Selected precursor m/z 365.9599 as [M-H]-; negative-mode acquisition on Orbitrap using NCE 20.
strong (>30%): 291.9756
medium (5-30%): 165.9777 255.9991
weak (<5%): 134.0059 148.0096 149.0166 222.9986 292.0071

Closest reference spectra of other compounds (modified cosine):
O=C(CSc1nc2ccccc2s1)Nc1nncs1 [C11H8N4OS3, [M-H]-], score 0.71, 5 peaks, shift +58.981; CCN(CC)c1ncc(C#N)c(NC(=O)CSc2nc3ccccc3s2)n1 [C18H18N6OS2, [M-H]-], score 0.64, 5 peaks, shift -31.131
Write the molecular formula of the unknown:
C14H10ClN3OS3
Best-matching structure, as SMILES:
O=C(CSc1nc2ccccc2s1)NN=Cc1ccc(Cl)s1
